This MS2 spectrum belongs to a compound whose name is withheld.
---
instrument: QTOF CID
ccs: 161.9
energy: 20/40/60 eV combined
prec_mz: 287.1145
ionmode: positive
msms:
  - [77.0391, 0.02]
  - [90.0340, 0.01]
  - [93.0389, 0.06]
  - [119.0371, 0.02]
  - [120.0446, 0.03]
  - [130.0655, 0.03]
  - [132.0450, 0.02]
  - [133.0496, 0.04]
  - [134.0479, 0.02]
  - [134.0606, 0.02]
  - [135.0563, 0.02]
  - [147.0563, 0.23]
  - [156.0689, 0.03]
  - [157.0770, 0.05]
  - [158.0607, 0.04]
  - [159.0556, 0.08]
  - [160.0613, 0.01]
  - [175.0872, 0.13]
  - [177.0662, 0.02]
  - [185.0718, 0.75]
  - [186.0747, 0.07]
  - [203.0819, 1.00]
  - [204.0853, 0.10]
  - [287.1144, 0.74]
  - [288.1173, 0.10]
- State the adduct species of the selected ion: [M+H]+
- Molecular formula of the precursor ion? C14H15N4O3+
- Top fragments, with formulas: 203.0819 C11H11N2O2+; 185.0718 C11H9N2O+; 175.0872 C10H11N2O+; 159.0556 C9H7N2O+; 147.0563 C8H7N2O+
- Annotate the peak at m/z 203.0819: C11H11N2O2+
- Which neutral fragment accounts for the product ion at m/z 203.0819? C3H4N2O
- Formula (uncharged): C14H14N4O3
- Can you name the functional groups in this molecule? alcohol; aniline nitrogen; benzene ring; pyrrolidine
- Proposed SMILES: Cc1noc(C2CC(O)CN2c2nc3ccccc3o2)n1
